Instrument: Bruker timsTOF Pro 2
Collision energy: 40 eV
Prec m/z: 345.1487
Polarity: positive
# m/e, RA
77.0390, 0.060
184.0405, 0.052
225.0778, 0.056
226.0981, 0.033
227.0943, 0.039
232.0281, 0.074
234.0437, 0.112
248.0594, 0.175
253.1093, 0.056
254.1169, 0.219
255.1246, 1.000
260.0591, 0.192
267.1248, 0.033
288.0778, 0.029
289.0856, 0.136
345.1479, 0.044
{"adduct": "[M+H]+", "candidate_formulas": "C18H21ClN4O (+3.0 ppm), C13H21FN6O2S (-4.8 ppm), C16H17FN6O2 (+5.0 ppm), C8H16F4N10O (-8.8 ppm), C13H23F3N2O3S (+9.5 ppm); 70 CHNOPSFCl formulas within 10 ppm", "formula": "C18H21ClN4O", "precursor_ion": "C18H22ClN4O+", "smiles": "C=C(C)CN1CCN(c2cnn(-c3ccccc3)c(=O)c2Cl)CC1"}
